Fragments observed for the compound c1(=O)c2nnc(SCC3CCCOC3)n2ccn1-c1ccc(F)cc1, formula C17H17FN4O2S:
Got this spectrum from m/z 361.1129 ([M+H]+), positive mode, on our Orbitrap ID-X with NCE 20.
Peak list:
mz: [81.0698,99.0804,263.0395,361.1124]
intensity: [74,37,117,1000]
ion: ["C6H9+","C6H11O+","C11H8FN4OS+","C17H18FN4O2S+"]
